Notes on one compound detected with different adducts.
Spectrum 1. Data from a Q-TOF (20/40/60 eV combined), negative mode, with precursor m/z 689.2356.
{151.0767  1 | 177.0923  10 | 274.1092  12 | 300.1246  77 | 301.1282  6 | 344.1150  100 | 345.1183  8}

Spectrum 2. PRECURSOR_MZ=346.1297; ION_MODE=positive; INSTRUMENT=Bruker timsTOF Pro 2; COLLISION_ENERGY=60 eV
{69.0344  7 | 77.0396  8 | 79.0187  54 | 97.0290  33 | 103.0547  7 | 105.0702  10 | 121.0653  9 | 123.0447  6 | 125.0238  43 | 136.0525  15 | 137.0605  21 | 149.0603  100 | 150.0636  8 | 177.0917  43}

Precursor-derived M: 345.1214 from 689.2356 as [2M-H]-; 345.1224 from 346.1297 as [M+H]+.
1. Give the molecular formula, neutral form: C18H19NO6
2. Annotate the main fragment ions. from the [M+H]+ precursor, 177.0917 C11H13O2+, 149.0603 C9H9O2+, 125.0238 C6H5O3+, 97.0290 C5H5O2+, 79.0187 C5H3O+
3. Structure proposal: CC(C)(C(=O)NCc1ccc(C(=O)O)o1)c1ccc2c(c1)OCCO2
